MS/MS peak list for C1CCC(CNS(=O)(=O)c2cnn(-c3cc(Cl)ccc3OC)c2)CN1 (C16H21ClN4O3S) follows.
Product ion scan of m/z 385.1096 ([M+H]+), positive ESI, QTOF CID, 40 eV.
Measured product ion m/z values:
above 30% of base peak: 98.0969 113.1078 155.0142 168.0217 177.0698 207.0328 209.0482 270.9947 385.1106
5-30%: 82.0655 84.0812 96.0810 111.0921 115.0545 116.0625 129.0339 154.0058 179.0263 194.0267 288.0221
